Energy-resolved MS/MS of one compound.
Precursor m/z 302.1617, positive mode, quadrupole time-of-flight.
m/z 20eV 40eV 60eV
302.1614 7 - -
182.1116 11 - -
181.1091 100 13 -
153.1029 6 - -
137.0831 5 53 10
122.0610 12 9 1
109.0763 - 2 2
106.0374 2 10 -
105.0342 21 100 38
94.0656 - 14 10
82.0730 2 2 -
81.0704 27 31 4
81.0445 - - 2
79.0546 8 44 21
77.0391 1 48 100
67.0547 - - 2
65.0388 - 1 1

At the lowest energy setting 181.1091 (C8H13N4O+) is the base peak; at the highest, 77.0391 (C6H5+) is.
What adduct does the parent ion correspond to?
[M+H]+
Fragment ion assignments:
181.1091 C8H13N4O+; 137.0831 C6H9N4+; 122.0610 C7H8NO+; 105.0342 C7H5O+; 94.0656 C6H8N+; 79.0546 C6H7+; 77.0391 C6H5+
Neutral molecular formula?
C15H19N5O2
Predicted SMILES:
O=C(NC1(c2nnn(CCO)n2)CCCC1)c1ccccc1
Exam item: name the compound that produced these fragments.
N-{1-[2-(2-hydroxyethyl)-2H-1,2,3,4-tetrazol-5-yl]cyclopentyl}benzamide
